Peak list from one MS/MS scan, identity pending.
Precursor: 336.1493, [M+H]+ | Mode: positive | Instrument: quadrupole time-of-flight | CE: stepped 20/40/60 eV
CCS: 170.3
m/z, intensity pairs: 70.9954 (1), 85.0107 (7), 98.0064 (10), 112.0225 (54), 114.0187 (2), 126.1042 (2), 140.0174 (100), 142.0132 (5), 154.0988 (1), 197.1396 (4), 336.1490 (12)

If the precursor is [M+H]+, then M = 336.1493 - 1.0073 = 335.1420 Da.
Of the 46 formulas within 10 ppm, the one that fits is C15H21N5O2S (+1.3 ppm, RDBE 8).
Major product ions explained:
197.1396 C9H17N4O+, loss of C6H5NOS
140.0174 C6H6NOS+, loss of C9H16N4O
112.0225 C5H6NS+, loss of C10H16N4O2
98.0064 C4H4NS+, loss of C11H18N4O2
Substructure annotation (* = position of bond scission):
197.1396 *N1CCOC(c2nc(C(C)C)n[nH]2)C1
140.0174 *C(=O)CCc1cscn1
112.0225 *CCc1cscn1
98.0064 *Cc1cscn1
With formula C15H21N5O2S, the structure that explains the spectrum is c1scnc1CCC(=O)N1CCOC(c2nc(C(C)C)n[nH]2)C1.
